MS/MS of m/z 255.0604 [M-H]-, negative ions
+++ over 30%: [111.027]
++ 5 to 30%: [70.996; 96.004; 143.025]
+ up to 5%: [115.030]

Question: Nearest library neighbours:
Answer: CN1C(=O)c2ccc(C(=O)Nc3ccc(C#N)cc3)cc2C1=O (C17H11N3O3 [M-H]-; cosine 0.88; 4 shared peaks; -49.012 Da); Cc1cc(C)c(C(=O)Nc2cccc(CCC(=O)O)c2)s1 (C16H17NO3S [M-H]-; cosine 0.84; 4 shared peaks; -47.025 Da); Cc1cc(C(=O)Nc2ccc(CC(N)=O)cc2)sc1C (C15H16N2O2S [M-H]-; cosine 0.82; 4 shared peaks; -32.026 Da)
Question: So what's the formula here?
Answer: C14H12N2OS
Question: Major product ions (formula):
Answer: 143.025 C8H3N2O-; 111.027 C6H7S-; 96.004 C5H4S-
Question: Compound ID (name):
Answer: N-(3-cyanophenyl)-4,5-dimethylthiophene-2-carboxamide
Question: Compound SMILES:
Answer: Cc1cc(C(=O)Nc2cccc(C#N)c2)sc1C
Question: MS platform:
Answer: Bruker timsTOF Pro 2
Question: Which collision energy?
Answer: 40 eV
Question: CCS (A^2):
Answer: 161.8
